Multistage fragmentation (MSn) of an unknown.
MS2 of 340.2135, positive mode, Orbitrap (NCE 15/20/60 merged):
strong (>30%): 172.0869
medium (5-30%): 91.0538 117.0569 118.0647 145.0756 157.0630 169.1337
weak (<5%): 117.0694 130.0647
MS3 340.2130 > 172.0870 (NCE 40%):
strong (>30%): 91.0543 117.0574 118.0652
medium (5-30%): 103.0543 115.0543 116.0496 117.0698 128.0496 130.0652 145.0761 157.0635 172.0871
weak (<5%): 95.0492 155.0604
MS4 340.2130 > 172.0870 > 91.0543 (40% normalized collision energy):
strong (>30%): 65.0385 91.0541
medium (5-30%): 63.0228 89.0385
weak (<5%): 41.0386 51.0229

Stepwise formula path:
C19H26N5O+ -(C9H16N2O)-> C10H10N3+ -(C3H3N3)-> C7H7+
Question: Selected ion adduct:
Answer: [M+H]+
Question: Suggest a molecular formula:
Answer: C19H25N5O
Question: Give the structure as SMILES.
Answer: CC(NCCCC1(C#N)CCOCC1)c1ccc(-n2cncn2)cc1
